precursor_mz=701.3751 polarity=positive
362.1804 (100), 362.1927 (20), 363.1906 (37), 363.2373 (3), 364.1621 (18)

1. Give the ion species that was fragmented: [2M+Na]+
2. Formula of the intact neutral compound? C20H25N3O2
3. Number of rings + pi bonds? 10
4. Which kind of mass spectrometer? Bruker timsTOF Pro 2
5. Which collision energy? 20 eV
